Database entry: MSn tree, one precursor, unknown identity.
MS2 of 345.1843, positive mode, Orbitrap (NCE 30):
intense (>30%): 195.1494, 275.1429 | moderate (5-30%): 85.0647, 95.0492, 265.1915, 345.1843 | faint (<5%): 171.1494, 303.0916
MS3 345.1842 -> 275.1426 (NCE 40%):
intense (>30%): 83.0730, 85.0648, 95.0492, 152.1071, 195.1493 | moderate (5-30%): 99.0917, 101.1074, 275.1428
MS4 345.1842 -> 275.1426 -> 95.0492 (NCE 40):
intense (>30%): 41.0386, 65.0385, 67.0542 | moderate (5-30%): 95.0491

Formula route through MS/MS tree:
C16H29N2O4S+ -(C4H6O)-> C12H23N2O3S+ -(C6H16N2O2S)-> C6H7O+
Adduct	[M+H]+
Formula	C16H28N2O4S
Smiles	CC(C)C(=O)N1CCCN(C(=O)C2(S(C)(=O)=O)CCCC2)CC1
